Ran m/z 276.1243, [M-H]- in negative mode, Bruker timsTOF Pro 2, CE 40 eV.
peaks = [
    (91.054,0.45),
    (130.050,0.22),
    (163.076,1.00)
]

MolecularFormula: C15H19NO4. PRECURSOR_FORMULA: C15H18NO4-. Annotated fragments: 130.050 C5H8NO3-; 91.054 C7H7-. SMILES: O=C(O)C1COCCN1C(=O)CCCc1ccccc1. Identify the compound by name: 4-(4-phenylbutanoyl)morpholine-3-carboxylic acid.
